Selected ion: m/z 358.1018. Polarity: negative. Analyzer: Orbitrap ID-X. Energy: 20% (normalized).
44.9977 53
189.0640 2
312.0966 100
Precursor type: [M+HCOO]-
What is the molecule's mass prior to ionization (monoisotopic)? 313.1038
What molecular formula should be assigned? C14H14F3N3O2
Formula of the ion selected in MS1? C15H15F3N3O4-
Write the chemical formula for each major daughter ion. 312.0966 C14H13F3N3O2-
What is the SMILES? O=C(Cn1nc(C(F)(F)F)cc1C1CC1)NCc1ccco1
